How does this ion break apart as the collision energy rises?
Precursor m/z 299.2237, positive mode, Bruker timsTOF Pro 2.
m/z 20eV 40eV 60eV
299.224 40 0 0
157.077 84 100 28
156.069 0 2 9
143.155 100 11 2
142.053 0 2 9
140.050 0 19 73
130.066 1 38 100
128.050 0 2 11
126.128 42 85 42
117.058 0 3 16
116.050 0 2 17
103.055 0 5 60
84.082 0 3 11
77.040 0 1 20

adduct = [M+H]+
fragments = 157.077 C10H9N2+; 143.155 C8H19N2+; 140.050 C10H6N+; 128.050 C9H6N+; 126.128 C8H16N+; 84.082 C5H10N+; 77.040 C6H5+
formula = C18H26N4
smiles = CCCN1CCC(NCc2c[nH]nc2-c2ccccc2)CC1
